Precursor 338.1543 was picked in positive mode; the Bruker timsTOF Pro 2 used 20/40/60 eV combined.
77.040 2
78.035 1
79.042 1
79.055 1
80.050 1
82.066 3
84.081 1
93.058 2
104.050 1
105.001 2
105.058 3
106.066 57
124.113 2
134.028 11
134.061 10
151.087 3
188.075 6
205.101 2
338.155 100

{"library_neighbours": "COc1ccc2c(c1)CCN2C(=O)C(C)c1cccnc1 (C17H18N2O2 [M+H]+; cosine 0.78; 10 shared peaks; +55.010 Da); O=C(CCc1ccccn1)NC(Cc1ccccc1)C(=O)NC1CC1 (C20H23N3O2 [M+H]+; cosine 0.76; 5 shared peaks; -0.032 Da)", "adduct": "[M+H]+", "neutral_mass": "337.1460", "formula": "C16H23N3O3S", "groups": "amide; sulfonamide; pyridine; piperidine", "smiles": "O=C(CCc1ccncc1)NC1CCN(S(=O)(=O)C2CC2)CC1"}
